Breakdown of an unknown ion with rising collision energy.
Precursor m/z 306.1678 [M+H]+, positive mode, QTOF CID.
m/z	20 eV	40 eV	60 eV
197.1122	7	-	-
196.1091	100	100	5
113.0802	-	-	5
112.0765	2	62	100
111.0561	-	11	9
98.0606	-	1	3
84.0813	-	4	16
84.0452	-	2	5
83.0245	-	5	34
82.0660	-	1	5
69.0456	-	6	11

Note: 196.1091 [C9H14N3O2+] is the top peak at low CE, replaced by 112.0765 [C6H10NO+] once the energy is high.
1. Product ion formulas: 196.1091 C9H14N3O2+, 112.0765 C6H10NO+, 111.0561 C5H7N2O+, 84.0813 C5H10N+, 83.0245 C3H3N2O+, 69.0456 C3H5N2+
2. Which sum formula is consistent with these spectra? C13H19N7O2
3. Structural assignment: Cc1noc(C2CN(Cc3nnnn3C3CC3)CC(C)O2)n1
